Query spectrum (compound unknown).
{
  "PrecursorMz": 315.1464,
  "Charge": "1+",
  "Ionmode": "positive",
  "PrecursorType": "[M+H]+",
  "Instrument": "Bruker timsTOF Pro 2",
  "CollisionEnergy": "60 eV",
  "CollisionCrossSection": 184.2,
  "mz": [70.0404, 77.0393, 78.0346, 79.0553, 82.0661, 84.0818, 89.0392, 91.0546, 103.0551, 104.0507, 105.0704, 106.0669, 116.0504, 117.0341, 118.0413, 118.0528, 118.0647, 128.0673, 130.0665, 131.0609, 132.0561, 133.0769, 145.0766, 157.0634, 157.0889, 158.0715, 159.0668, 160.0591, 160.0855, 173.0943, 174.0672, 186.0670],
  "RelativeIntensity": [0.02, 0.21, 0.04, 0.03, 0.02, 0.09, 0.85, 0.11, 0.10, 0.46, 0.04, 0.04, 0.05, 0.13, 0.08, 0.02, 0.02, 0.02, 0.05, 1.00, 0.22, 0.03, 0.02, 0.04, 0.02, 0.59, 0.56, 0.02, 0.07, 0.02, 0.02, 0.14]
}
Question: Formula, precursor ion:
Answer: C16H19N4O3+
Question: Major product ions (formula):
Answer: 159.0668 C8H7N4+, 158.0715 C9H8N3+, 104.0507 C7H6N+, 89.0392 C7H5+, 77.0393 C6H5+
Question: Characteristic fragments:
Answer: 84.0818 = tetrahydropyridinium (piperidine type); 77.0393 = phenyl
Question: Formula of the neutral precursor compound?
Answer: C16H18N4O3
Question: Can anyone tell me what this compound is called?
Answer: 1-[2-methyl-4-(1H-1,2,4-triazol-1-yl)benzoyl]piperidine-3-carboxylic acid
Question: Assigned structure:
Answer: Cc1cc(-n2cncn2)ccc1C(=O)N1CCCC(C(=O)O)C1
